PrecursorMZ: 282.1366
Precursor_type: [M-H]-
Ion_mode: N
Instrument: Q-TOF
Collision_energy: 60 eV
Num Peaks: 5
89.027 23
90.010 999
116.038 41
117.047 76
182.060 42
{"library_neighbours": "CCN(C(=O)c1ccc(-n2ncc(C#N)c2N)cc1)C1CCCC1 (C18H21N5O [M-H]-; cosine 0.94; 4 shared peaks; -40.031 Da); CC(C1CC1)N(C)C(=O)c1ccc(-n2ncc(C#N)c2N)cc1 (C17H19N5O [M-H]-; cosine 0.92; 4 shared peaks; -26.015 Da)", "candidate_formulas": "C12H26FNOS2 (-0.4 ppm), C7H19ClFN9 (+1.0 ppm), C15H17N5O (+2.0 ppm), C15H25NS2 (+3.7 ppm), C12H23F2NO2S (+7.5 ppm); 17 CHNOPSFCl formulas within 10 ppm", "formula": "C15H17N5O", "name": "4-(5-amino-4-cyano-1H-pyrazol-1-yl)-N-tert-butylbenzamide", "smiles": "CC(C)(C)NC(=O)c1ccc(-n2ncc(C#N)c2N)cc1"}
